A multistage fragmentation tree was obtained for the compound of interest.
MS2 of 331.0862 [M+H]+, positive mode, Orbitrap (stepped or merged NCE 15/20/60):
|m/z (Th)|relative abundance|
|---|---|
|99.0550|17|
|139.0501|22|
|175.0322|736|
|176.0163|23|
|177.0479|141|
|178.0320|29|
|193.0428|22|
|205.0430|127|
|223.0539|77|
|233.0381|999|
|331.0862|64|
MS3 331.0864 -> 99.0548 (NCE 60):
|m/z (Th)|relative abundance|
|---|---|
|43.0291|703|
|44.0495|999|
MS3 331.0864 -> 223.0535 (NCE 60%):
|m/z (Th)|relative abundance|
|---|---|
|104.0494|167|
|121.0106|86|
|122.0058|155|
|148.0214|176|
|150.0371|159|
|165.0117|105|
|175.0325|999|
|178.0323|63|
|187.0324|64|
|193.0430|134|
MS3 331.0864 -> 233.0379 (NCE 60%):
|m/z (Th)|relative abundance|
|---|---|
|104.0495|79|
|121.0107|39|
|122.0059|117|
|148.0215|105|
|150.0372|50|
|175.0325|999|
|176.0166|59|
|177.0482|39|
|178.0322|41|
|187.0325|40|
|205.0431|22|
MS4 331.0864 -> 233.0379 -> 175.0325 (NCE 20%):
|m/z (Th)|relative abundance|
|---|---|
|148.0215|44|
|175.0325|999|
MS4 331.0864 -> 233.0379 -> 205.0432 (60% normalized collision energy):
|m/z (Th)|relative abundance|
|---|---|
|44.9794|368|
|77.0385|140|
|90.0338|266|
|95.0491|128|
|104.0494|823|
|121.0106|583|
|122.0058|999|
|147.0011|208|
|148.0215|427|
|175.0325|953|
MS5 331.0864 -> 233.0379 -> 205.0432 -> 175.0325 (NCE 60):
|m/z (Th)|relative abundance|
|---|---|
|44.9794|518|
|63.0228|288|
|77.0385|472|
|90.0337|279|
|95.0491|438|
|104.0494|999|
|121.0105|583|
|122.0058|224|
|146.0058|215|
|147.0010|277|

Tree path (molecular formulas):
C15H15N4O3S+ -(C11H8N2O2S)-> C4H7N2O+
C15H15N4O3S+ -(C4H6N2O)-> C11H9N2O2S+ -(C2H2O2)-> C9H7N2S+
C15H15N4O3S+ -(C4H6N2O)-> C11H9N2O2S+ -(CO)-> C10H9N2OS+ -(CH2O)-> C9H7N2S+
{"formula": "C15H14N4O3S", "smiles": "Cc1cc(NC(=O)Cn2cnc3sc4c(c3c2=O)CCC4)no1"}
